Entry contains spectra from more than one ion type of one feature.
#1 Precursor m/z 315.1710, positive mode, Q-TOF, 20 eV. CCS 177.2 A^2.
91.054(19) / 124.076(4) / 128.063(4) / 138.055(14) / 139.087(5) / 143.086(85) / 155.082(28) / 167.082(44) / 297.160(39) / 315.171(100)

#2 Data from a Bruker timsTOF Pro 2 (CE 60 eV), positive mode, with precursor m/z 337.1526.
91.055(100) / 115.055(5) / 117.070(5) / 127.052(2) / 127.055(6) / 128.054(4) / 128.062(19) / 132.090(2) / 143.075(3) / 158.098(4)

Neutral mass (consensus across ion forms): 314.1637 from 315.1710 as [M+H]+; 314.1634 from 337.1526 as [M+Na]+
FORMULA: C18H22N2O3
FRAGMENTS: from the [M+Na]+ precursor, 128.062 C10H8+; 127.055 C10H7+; 117.070 C9H9+; 115.055 C9H7+; 91.055 C7H7+
SMILES: CC(C)c1cc(C(=O)N2CCC(CO)(c3ccccc3)C2)no1
NAME: {3-phenyl-1-[5-(propan-2-yl)-1,2-oxazole-3-carbonyl]pyrrolidin-3-yl}methanol
